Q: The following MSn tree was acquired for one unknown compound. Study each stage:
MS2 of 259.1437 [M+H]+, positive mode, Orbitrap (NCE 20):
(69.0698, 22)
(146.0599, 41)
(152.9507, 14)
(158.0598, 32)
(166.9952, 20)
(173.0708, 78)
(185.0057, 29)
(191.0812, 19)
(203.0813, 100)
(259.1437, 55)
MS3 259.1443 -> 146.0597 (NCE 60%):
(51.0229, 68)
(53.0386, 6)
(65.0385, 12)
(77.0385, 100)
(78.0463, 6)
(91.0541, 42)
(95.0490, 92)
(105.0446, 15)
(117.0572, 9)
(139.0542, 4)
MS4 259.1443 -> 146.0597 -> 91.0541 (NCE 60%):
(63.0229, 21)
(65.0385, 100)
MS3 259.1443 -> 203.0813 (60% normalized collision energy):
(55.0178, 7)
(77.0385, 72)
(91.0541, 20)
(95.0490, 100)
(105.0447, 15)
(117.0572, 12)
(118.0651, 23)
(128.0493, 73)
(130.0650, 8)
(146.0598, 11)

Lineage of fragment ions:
C15H19N2O2+ -(C6H11NO)-> C9H8NO+ -(C2HNO)-> C7H7+
C15H19N2O2+ -(C4H8)-> C11H11N2O2+
Question: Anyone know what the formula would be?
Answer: C15H18N2O2
Question: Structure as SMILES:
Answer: C=C(C)CCNC(=O)C1CC(c2ccccc2)=NO1
